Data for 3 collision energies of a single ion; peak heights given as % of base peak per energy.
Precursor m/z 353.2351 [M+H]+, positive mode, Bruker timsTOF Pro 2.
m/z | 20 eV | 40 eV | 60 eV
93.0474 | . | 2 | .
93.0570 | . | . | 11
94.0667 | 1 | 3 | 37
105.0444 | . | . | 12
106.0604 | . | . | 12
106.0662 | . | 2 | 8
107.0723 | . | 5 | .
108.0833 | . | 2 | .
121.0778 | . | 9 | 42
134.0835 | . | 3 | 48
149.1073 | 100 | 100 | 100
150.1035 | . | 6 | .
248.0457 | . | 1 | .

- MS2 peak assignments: 149.1073 C9H13N2+, 134.0835 C8H10N2+, 121.0778 C7H9N2+, 105.0444 C6H5N2+, 94.0667 C6H8N+, 93.0570 C6H7N+
- What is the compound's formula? C21H28N4O
- Give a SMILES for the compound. CCN(C)c1ccc(CN2CCC(C(=O)Nc3ccccc3)CC2)cn1
